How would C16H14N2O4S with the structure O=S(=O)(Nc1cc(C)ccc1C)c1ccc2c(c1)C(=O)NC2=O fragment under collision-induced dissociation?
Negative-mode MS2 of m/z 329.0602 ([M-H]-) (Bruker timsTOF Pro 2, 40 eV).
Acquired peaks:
TALL [>30%] | 146.0247,162.0196,265.0985
MEDIUM [5-30%] | 118.0299,120.0820,160.0404,194.0972,219.0926,221.1095,263.0834
SHORT [<5%] | 145.0166,238.0866
CCS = 174.1
